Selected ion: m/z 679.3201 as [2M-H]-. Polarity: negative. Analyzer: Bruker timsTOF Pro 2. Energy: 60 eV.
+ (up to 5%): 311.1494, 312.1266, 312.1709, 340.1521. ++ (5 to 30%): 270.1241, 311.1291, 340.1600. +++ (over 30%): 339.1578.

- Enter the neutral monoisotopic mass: 340.1648
- State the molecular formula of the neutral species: C17H20N6O2
- Unsaturation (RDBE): 11
- What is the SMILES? CCn1c(=O)[nH]c2cc(C(=O)N3CCC(n4cncn4)CC3)ccc21
